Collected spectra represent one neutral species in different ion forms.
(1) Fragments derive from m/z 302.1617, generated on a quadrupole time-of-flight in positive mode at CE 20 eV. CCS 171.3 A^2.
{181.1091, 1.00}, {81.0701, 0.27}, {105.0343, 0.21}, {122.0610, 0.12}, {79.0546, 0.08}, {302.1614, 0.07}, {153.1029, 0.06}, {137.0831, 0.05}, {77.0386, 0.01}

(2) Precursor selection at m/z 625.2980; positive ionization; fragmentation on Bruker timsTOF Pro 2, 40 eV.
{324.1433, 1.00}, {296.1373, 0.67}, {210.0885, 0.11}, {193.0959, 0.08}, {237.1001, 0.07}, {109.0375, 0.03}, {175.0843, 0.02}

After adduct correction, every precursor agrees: 301.1544 from 302.1617 as [M+H]+, 301.1544 from 625.2980 as [2M+Na]+.
formula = C15H19N5O2
fragments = from the [2M+Na]+ precursor, 324.1433 C15H19N5NaO2+, 210.0885 C12H13NNaO+
name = N-{1-[2-(2-hydroxyethyl)-2H-1,2,3,4-tetrazol-5-yl]cyclopentyl}benzamide
smiles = O=C(NC1(c2nnn(CCO)n2)CCCC1)c1ccccc1
